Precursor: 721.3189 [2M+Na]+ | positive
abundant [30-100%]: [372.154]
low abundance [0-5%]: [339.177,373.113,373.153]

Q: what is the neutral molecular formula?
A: C18H19N7O
Q: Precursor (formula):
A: C36H38N14NaO2+
Q: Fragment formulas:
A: 372.154 C18H19N7NaO+
Q: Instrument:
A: Bruker timsTOF Pro 2
Q: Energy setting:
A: 20 eV
Q: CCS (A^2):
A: 258.6
